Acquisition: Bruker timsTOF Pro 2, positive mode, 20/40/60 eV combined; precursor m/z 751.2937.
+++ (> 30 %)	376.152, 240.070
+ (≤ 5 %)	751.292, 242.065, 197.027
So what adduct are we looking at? [2M+H]+
What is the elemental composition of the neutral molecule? C16H23F2N3O3S
